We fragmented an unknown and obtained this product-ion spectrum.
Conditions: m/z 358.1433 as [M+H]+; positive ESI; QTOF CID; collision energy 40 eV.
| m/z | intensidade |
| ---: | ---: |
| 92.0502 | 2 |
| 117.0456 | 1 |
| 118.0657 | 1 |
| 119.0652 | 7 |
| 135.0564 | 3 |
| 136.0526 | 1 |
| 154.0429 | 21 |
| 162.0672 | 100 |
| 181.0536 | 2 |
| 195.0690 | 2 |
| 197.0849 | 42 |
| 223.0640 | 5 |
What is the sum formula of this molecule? C18H20ClN5O
In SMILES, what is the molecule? O=C(Nc1ccc(C2CC2)nn1)N1CCN(c2ccccc2Cl)CC1
